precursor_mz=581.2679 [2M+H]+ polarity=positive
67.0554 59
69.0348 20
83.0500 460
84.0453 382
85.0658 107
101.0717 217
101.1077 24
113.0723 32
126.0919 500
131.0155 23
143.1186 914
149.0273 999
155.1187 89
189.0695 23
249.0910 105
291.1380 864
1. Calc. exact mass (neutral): 290.1300
2. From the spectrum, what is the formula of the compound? C12H22N2O4S
3. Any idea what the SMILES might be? CC(C)N1CC(NS(=O)(=O)CC2CCOC2)CC1=O
4. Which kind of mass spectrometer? Bruker timsTOF Pro 2
5. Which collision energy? 60 eV
6. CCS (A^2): 225.9
